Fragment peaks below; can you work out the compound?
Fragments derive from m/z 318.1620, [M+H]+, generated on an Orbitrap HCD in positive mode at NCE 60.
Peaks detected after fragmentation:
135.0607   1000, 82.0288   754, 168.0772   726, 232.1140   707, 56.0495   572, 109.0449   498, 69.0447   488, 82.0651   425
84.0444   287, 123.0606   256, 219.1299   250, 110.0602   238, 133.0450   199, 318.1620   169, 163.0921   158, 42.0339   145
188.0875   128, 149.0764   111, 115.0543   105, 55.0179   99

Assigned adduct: [M+H]+. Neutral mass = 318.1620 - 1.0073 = 317.1547 Da.
Candidates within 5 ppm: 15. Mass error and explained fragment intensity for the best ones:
C10H20FN9S +0.3 ppm, 53%
C14H21F2N3O3 -1.2 ppm, 81%
C8H22F2N7O2P +2.1 ppm, 65%
C17H20FN3O2 +2.4 ppm, 100%
C15H25FNO3P -2.8 ppm, 67%
Final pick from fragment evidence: C17H20FN3O2, at +2.4 ppm, RDBE 9.
Explaining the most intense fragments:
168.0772 C7H10N3O2+, loss of C10H11F
135.0607 C9H8F+, loss of C8H13N3O2
133.0450 C9H6F+, loss of C8H15N3O2
123.0606 C8H8F+, loss of C9H13N3O2
109.0449 C7H6F+, loss of C10H15N3O2; fluorobenzyl
82.0651 C5H8N+, loss of C12H13FN2O2
56.0495 C3H6N+, loss of C14H15FN2O2
Substructures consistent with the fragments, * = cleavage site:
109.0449 *C(*)c1cccc(F)c1
82.0651 *C1CCN(*)CC1
Output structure Cn1c(N2CCC(c3cccc(F)c3)CC2)cc(=O)n(C)c1=O, formula C17H20FN3O2.
